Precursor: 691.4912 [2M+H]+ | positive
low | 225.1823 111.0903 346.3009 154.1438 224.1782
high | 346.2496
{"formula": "C20H31N3O2", "precursor_ion": "C40H63N6O4+", "smiles": "CCC(Oc1ccccc1C)C(=O)N1CC(N2CCN(CC)CC2)C1", "instrument": "Bruker timsTOF Pro 2", "collision_energy": "40 eV", "ccs": "264.5"}
